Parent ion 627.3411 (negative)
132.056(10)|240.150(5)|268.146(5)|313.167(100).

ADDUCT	[2M-H]-
FORMULA	C17H22N4O2
SMILES	NC(=O)C1CCC(C2CCN(c3nc4ccccc4[nH]3)CC2)O1
INSTRUMENT	Bruker timsTOF Pro 2
COLLISION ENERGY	60 eV
CCS	250.2
